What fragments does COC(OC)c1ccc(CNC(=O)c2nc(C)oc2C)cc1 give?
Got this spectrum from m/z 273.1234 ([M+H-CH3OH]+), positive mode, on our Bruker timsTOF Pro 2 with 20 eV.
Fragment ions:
124.0395 10
134.0603 45
149.0839 100
213.1025 3
214.0863 4
240.0895 6
241.0972 14
255.1131 3
273.1236 75
